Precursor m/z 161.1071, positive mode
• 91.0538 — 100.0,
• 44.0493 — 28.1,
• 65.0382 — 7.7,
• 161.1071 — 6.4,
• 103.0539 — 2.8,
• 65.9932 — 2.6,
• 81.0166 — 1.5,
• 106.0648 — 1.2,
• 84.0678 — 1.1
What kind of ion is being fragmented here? [M+H]+
What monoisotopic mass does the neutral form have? 160.1000
Which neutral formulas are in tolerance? C10H12N2 (-1.4 ppm)
Q: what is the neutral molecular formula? C10H12N2
Report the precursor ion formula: C10H13N2+
Major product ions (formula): 91.0538 C7H7+; 44.0493 C2H6N+
What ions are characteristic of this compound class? 91.0538 = benzyl/tropylium
Compound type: Benzenoids > Benzene and substituted derivatives
Structure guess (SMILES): c1ccc(CC2=NCCN2)cc1
Which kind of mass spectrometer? Orbitrap ID-X
Collision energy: NCE 60%
